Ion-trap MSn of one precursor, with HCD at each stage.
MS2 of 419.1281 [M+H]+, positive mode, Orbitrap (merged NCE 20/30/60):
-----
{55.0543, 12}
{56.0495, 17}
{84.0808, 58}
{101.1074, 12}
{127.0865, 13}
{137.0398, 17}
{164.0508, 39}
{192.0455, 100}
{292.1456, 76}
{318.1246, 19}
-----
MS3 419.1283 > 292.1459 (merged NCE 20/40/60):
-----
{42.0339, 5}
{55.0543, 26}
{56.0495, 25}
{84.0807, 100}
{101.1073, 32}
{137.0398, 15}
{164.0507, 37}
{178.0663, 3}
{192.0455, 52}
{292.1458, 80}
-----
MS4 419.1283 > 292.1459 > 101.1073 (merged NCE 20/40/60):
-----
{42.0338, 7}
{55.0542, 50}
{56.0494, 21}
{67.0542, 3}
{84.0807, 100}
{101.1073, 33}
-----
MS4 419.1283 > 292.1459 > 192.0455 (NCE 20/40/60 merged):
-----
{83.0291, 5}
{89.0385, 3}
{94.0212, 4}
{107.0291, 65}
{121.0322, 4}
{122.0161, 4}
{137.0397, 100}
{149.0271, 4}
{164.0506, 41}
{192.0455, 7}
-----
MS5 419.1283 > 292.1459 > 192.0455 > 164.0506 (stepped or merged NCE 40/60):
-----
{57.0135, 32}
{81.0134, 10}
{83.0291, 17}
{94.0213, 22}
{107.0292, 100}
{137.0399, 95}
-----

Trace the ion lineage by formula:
C20H21ClFN4O3+ -(C5H2ClNO)-> C15H19FN3O2+ -(C10H6FNO2)-> C5H13N2+
C20H21ClFN4O3+ -(C5H2ClNO)-> C15H19FN3O2+ -(C5H12N2)-> C10H7FNO2+ -(CO)-> C9H7FNO+
Deduce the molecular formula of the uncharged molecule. C20H20ClFN4O3
Annotation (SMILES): COc1ccc(F)c2[nH]c(C(=O)NC3CCN(C(=O)c4cc(Cl)c[nH]4)CC3)cc12
